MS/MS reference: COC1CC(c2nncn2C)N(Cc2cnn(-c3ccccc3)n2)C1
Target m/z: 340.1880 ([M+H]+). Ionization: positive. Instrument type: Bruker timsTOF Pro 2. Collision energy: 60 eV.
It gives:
high, 30-100%: m/z 103.0548; 158.0717 [C9H8N3+]
mid, 5-30%: m/z 77.0391 [C6H5+]
low, 0-5%: m/z 131.0609; 102.0468; 91.0422
Ion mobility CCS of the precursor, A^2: 179.1
